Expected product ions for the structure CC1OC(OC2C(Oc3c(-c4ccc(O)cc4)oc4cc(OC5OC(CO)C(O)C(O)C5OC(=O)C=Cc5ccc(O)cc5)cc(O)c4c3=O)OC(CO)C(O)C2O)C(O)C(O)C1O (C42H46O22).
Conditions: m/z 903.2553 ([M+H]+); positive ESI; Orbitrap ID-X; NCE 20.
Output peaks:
Strong:
309.0975	147.0440	287.0555
Medium:
291.0868	85.0281
Weak:
129.0546	165.0545	127.0388
